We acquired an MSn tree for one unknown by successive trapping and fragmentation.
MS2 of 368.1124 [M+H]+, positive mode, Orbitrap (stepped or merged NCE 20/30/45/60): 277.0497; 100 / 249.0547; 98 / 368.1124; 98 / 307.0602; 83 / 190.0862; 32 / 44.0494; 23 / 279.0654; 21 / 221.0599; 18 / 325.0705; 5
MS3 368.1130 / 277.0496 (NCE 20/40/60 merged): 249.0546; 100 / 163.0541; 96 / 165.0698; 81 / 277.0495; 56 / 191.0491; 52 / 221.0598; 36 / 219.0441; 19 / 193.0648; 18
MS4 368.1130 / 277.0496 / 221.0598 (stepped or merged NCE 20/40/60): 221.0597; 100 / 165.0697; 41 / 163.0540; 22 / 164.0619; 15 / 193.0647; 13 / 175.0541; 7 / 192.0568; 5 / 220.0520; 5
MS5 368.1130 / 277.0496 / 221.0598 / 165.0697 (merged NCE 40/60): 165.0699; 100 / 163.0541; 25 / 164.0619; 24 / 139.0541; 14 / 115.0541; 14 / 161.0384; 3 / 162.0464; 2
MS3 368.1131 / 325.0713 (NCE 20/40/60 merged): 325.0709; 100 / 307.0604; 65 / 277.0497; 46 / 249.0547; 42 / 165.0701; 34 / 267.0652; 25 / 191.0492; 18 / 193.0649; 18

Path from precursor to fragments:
C20H18NO6+, minus C3H9NO2 gives C17H9O4+, minus C2O2 gives C15H9O2+, minus C2O2 gives C13H9+
C20H18NO6+, minus C2H5N gives C18H13O6+
FORMULA	C20H17NO6
SMILES	CN1CCc2cc3c(cc2C1C1OC(=O)c2c1ccc1c2OCO1)OCO3
NAME	bicuculline
REPORTED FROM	Fumaria parviflora, Fumaria vaillantii, Corydalis sibirica, Corydalis decumbens and others
